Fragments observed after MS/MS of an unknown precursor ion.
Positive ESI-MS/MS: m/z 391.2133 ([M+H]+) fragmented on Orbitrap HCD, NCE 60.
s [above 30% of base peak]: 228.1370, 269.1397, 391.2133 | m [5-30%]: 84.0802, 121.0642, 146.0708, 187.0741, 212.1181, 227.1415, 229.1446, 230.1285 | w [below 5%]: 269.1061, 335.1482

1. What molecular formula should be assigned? C23H26N4O2
2. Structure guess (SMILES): COc1ccc(CCC(=O)Nc2ccc3ncnc(N4CCCCC4)c3c2)cc1
3. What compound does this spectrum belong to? 3-(4-METHOXYPHENYL)-N-[4-(PIPERIDIN-1-YL)QUINAZOLIN-6-YL]PROPANAMIDE
